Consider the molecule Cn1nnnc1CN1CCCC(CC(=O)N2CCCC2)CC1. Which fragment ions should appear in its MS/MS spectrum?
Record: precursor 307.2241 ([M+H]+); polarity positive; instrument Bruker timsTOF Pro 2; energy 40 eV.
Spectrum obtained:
[72.0813, 22] "C4H10N+", [84.0813, 100] "C5H10N+", [95.0860, 7] "C7H11+", [98.0605, 54] "C5H8NO+", [107.0861, 6] "C8H11+", [110.0968, 76] "C7H12N+", [112.1125, 8] "C7H14N+", [123.0810, 8] "C8H11O+", [124.1125, 37] "C8H14N+", [134.0970, 11] "C9H12N+", [152.1073, 67] "C9H14NO+", [154.1231, 32] "C9H16NO+", [165.0664, 6], [180.1387, 38] "C11H18NO+", [194.1542, 50] "C12H20NO+", [223.1808, 83] "C13H23N2O+"
Ion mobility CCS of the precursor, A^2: 174.5
